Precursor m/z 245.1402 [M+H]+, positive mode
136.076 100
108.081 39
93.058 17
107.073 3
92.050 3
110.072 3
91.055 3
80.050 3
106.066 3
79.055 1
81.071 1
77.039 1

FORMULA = C13H16N4O
SMILES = c1c(C)[nH]c(=O)c(CNc2nccc(C)n2)c1C
NAME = 4,6-dimethyl-3-{[(4-methylpyrimidin-2-yl)amino]methyl}-1,2-dihydropyridin-2-one
INSTRUMENT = Bruker timsTOF Pro 2
COLLISION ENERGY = 40 eV
CCS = 153.9
